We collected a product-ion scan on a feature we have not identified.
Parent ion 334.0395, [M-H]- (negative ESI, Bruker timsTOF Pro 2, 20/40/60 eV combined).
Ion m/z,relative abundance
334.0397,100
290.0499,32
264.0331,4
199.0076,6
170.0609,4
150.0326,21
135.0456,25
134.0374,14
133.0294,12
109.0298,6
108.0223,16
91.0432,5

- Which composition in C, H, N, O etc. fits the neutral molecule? C15H13NO6S
- Which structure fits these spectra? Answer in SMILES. O=C(O)c1cccc(NS(=O)(=O)c2cccc3c2OCCO3)c1
